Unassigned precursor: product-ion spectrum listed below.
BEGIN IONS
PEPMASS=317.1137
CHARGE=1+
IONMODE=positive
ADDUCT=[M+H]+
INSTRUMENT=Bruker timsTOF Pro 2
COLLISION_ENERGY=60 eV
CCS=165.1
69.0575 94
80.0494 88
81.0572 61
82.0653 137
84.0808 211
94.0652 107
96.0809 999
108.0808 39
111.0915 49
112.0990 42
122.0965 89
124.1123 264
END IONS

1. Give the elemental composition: C14H18F2N2O2S
2. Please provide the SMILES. O=S(=O)(NC1CCN2CCCCC12)c1ccc(F)cc1F
